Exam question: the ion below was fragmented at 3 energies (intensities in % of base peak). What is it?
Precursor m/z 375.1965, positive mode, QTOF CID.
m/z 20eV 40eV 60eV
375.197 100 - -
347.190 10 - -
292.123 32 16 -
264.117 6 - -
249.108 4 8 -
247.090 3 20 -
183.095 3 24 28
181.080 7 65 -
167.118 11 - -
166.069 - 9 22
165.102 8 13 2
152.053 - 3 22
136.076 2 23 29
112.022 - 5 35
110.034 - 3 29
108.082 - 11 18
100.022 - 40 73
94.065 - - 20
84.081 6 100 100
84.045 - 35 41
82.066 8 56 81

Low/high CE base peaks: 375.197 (C18H27N6OS+) / 84.081 (C5H10N+).
Precursor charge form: [M+H]+
Annotate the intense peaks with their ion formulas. 292.123 C13H18N5OS+, 183.095 C9H15N2S+, 181.080 C9H13N2S+, 166.069 C9H12NS+, 152.053 C8H10NS+, 112.022 C5H6NS+, 110.034 C4H4N3O+, 100.022 C4H6NS+
Which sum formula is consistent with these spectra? C18H26N6OS
Canonical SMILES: Cc1csc(C2CCN(C(=O)c3nnn(C4CCNCC4)c3C)CC2)n1
Name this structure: 4-(4-methyl-1,3-thiazol-2-yl)-1-[5-methyl-1-(piperidin-4-yl)-1H-1,2,3-triazole-4-carbonyl]piperidine
